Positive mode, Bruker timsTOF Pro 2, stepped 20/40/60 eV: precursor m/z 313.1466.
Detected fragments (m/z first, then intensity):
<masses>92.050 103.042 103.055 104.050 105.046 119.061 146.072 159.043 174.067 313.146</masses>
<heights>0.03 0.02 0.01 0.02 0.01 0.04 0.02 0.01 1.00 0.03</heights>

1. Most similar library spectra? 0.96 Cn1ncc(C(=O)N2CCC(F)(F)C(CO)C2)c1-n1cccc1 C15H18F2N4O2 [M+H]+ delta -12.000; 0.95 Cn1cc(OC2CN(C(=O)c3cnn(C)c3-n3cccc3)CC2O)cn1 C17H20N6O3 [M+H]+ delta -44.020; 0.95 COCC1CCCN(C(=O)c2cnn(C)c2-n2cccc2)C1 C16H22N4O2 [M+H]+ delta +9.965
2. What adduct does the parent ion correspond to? [M+H]+
3. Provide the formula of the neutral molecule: C17H17FN4O
4. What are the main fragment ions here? 174.067 C9H8N3O+
5. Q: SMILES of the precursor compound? c1(-n2cccc2)c(C(=O)NCCc2ccccc2F)cnn1C
